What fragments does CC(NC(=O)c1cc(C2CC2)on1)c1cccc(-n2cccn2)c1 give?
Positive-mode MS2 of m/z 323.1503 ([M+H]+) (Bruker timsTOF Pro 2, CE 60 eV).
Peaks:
77.039 Th, 82; 91.055 Th, 37; 103.055 Th, 100; 115.055 Th, 62; 117.066 Th, 94; 127.054 Th, 58; 128.055 Th, 34; 129.058 Th, 53; 130.065 Th, 67; 136.040 Th, 29; 143.073 Th, 82; 144.080 Th, 94; 155.062 Th, 39; 156.068 Th, 67; 169.076 Th, 31; 171.092 Th, 56
